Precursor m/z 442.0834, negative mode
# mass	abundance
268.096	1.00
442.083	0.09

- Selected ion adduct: [M-H]-
- Elemental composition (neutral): C21H19Cl2N5O2
- Proposed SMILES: CC(Oc1ccc2[nH]nc(C=Cc3cnn(CCO)c3)c2c1)c1c(Cl)cncc1Cl
- Instrument: Orbitrap ID-X
- Collision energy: NCE 15
